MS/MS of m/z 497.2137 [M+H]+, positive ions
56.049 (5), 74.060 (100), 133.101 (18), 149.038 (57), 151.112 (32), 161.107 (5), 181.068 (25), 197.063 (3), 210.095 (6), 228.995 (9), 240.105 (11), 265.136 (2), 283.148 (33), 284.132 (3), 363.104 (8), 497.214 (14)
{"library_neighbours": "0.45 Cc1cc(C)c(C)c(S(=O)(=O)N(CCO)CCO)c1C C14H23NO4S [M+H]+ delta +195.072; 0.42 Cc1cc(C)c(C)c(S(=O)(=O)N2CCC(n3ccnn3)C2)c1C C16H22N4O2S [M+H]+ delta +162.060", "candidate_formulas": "C24H36N2O5S2 (-0.3 ppm), C17H33FN8O4S2 (+2.8 ppm), C13H38ClN10O2PS2 (+3.5 ppm), C22H35F3N2O3S2 (+4.6 ppm); 157 CHNOPSFCl formulas within 5 ppm", "formula": "C24H36N2O5S2", "smiles": "Cc1cc(C)c(C)c(S(=O)(=O)NCCN(CCO)S(=O)(=O)c2c(C)c(C)cc(C)c2C)c1C", "instrument": "Orbitrap ID-X", "collision_energy": "20% (normalized)"}
